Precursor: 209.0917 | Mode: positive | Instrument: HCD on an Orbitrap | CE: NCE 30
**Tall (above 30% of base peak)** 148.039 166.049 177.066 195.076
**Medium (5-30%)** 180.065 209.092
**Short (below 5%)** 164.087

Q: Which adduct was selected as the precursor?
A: [M+H]+
Q: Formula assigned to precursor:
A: C10H13N2O3+
Q: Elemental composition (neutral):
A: C10H12N2O3
Q: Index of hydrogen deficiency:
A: 6
Q: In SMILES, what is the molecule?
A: COC(=O)c1c[nH]c2c(c1=O)CNCC2
